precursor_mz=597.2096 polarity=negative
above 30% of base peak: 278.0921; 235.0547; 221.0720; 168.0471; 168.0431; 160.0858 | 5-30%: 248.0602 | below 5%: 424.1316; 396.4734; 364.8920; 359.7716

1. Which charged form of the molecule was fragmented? [2M-H]-
2. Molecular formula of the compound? C16H14FN3O2
3. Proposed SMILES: CN(Cc1nc2ccccc2[nH]1)C(=O)c1ccc(O)cc1F
4. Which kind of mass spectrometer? Bruker timsTOF Pro 2
5. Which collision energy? 60 eV
6. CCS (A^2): 268.3
